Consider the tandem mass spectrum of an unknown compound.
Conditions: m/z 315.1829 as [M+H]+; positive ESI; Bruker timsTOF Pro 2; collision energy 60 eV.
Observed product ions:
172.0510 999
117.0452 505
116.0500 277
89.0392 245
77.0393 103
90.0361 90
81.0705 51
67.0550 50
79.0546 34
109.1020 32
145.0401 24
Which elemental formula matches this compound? C17H22N4O2
Output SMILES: CC1(CNC(=O)c2cnn(-c3ccccc3)n2)CCCCC1O
